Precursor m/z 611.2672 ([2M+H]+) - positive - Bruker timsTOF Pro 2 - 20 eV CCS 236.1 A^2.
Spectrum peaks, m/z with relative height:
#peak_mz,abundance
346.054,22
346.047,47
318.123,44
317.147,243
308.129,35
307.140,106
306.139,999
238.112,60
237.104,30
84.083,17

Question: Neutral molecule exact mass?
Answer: 305.1310
Question: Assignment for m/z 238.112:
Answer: C10H16N5S+
Question: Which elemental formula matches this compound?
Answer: C14H19N5OS
Question: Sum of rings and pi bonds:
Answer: 8
Question: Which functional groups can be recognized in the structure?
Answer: amide; piperidine; thiazole
Question: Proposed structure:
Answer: CC(C)c1nc(C(=O)N2CCCC(n3cncn3)C2)cs1
